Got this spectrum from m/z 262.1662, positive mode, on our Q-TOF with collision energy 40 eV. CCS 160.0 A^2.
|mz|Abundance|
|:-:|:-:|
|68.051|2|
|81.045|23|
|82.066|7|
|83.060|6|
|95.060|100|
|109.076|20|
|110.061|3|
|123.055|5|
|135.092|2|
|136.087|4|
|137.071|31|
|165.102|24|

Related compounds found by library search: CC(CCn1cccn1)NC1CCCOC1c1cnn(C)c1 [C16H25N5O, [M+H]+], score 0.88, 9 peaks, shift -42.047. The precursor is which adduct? [M+H]+. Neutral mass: 261.1590. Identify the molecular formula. C13H19N5O. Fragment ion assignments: 165.102 C9H13N2O+, 137.071 C7H9N2O+, 109.076 C6H9N2+, 95.060 C5H7N2+, 81.045 C4H5N2+. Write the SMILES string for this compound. Cn1cc(C2OCCCC2NCc2cc[nH]n2)cn1.
